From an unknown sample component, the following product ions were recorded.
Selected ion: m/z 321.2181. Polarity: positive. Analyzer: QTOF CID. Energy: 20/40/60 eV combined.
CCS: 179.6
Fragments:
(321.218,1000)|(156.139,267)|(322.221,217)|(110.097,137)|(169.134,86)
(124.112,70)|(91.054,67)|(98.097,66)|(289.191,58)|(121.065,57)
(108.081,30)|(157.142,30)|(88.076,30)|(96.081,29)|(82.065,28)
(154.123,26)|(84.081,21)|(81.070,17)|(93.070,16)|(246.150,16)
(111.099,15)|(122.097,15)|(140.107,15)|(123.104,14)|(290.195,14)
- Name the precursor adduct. [M+H]+
- Mass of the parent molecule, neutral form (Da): 320.2100
- Formula, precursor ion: C18H29N2O3+
- Peak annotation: 169.134 C9H17N2O+; 156.139 C9H18NO+; 110.097 C7H12N+
- Looking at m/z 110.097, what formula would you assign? C7H12N+
- Which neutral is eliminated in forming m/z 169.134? C9H12O2
- So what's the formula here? C18H28N2O3
- Sum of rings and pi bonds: 6
- Functional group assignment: amide, methoxy, tertiary amine, benzene ring, piperidine
- Enter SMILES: COCCN1CCC(CNC(=O)COc2cccc(C)c2)CC1
- Annotated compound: N-{[1-(2-methoxyethyl)piperidin-4-yl]methyl}-2-(3-methylphenoxy)acetamide
